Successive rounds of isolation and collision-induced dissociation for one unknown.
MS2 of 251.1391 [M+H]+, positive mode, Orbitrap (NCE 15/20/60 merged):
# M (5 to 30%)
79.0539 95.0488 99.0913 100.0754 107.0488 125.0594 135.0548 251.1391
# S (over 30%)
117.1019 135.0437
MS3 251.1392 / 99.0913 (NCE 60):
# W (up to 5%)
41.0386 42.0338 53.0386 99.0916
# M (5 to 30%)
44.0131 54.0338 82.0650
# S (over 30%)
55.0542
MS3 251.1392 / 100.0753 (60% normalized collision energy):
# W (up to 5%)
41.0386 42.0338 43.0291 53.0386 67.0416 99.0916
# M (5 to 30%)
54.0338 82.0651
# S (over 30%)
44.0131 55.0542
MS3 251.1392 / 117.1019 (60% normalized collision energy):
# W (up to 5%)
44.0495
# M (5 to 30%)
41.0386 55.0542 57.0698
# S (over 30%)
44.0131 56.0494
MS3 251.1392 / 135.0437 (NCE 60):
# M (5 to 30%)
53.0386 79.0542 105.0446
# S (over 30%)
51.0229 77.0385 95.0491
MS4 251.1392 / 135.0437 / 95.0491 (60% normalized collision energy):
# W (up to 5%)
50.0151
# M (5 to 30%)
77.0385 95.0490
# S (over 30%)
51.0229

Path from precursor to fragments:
C13H19N2O3+, minus C8H8O3 gives C5H11N2+
C13H19N2O3+, minus C8H9NO2 gives C5H10NO+
C13H19N2O3+, minus C8H6O2 gives C5H13N2O+
C13H19N2O3+, minus C5H12N2O gives C8H7O2+, minus C2O gives C6H7O+
Q: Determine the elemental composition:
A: C13H18N2O3
Q: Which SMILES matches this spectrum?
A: Cc1cc(C(=O)NCCCCC(N)=O)ccc1O
